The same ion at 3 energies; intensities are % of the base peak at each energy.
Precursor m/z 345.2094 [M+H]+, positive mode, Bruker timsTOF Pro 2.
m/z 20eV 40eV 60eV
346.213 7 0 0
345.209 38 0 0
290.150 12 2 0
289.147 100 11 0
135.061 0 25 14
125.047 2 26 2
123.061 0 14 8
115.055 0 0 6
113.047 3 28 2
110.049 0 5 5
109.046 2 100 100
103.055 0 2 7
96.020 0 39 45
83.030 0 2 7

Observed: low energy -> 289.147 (C15H18FN4O+) base peak; high energy -> 109.046 (C7H6F+) base peak.
Question: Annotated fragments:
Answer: 289.147 C15H18FN4O+, 135.061 C9H8F+, 125.047 C4H5N4O+, 123.061 C8H8F+, 109.046 C7H6F+, 96.020 C3H2N3O+
Question: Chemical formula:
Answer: C19H25FN4O
Question: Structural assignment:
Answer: CC1(Cc2ccc(F)cc2)CCCN1C(=O)c1ncn(C(C)(C)C)n1
